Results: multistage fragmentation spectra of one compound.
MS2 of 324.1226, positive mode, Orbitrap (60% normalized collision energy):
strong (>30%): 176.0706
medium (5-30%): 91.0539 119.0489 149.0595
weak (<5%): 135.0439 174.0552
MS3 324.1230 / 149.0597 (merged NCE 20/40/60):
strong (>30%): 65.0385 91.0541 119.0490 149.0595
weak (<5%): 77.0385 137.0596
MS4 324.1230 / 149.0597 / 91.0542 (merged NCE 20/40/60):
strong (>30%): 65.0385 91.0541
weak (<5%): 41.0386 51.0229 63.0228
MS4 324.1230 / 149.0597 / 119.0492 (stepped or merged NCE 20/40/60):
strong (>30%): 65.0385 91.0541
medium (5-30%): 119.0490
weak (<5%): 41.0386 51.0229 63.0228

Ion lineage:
C19H18NO4+, minus C10H9NO2 gives C9H9O2+, minus C2H2O2 gives C7H7+
C19H18NO4+, minus C10H9NO2 gives C9H9O2+, minus CH2O gives C8H7O+
{"adduct": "[M+H]+", "formula": "C19H17NO4", "smiles": "c1cc2c(c3c1CC1c4cc5c(cc4CCN1C3)OCO5)OCO2", "name": "(S)-Stylopine"}
